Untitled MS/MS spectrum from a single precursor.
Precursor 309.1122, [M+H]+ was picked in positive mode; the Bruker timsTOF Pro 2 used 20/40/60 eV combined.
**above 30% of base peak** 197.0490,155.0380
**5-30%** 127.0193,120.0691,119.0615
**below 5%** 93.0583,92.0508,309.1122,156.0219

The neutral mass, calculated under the [M+H]+ assumption, is 309.1122 - 1.0073 = 308.1049 Da.
formula_candidates=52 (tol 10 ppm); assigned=C14H17ClN4O2; error=+3.0 ppm; rdbe=8
Which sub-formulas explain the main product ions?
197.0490 C9H10ClN2O+, loss of C5H8N2O
155.0380 C7H8ClN2+, loss of C7H10N2O2
120.0691 C7H8N2+, loss of C7H10ClN2O2
Substructure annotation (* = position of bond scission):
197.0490 *CNc1cc(NC(C)=O)ccc1Cl
155.0380 *CNc1cc(N*)ccc1Cl
The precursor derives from N-(4-chloro-3-{[(3-propyl-1,2,4-oxadiazol-5-yl)methyl]amino}phenyl)acetamide (C14H17ClN4O2), SMILES CCCc1noc(CNc2cc(NC(C)=O)ccc2Cl)n1.
